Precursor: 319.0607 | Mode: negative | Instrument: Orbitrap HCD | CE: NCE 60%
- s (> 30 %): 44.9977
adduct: [M+HCOO]-
candidate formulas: C10H14N2O5S (+0.6 ppm), C16H12F2S (-1.0 ppm), C7H15FN2O6S (-3.6 ppm); 23 CHNOPSFCl formulas within 5 ppm
formula: C10H14N2O5S
smiles: CN(C)S(=O)(=O)c1ccc(C(=O)N2CC(O)C2)o1
